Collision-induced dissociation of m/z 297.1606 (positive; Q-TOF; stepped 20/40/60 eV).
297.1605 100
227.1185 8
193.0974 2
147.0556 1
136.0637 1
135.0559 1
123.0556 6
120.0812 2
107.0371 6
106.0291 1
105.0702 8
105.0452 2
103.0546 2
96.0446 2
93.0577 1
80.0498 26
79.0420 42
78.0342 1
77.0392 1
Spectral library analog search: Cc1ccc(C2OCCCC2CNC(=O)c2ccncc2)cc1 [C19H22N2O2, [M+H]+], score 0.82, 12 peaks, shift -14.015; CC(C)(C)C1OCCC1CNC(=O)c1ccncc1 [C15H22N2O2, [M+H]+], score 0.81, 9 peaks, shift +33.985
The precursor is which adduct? [M+H]+
Formula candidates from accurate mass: C18H20N2O2 (+2.9 ppm), C12H22F2N2O4 (-4.9 ppm), C14H26ClFO3 (-7.2 ppm), C11H17FN8O (+8.1 ppm); 23 CHNOPSFCl formulas within 10 ppm
Formula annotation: C18H20N2O2
Major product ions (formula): 227.1185 C14H15N2O+, 123.0556 C6H7N2O+, 107.0371 C6H5NO+, 105.0702 C8H9+, 80.0498 C5H6N+, 79.0420 C5H5N+
Which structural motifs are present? amide, benzene ring, pyridine
Write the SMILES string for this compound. O=C(c1ccncc1)N(CCc1ccccc1)C1CCOC1
